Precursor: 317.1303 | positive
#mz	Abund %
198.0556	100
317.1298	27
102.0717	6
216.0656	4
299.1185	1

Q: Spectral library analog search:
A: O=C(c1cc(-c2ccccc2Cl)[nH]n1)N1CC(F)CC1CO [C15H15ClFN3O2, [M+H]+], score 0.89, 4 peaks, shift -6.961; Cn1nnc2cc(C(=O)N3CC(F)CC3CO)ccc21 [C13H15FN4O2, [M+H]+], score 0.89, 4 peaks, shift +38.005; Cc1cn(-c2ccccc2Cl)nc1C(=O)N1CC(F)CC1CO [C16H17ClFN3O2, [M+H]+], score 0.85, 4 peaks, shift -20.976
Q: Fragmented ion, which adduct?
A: [M+H]+
Q: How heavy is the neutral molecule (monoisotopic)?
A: 316.1223
Q: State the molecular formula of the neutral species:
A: C17H17FN2O3
Q: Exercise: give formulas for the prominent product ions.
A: 216.0656 C12H10NO3+, 102.0717 C5H9FN+
Q: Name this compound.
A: [(2S,4S)-4-fluoro-1-[4-(pyridin-3-yloxy)benzoyl]pyrrolidin-2-yl]methanol
Q: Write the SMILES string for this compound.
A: c1ncccc1Oc1ccc(C(=O)N2CC(F)CC2CO)cc1
Q: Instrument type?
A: Bruker timsTOF Pro 2
Q: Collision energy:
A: 20 eV
Q: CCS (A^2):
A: 179.5
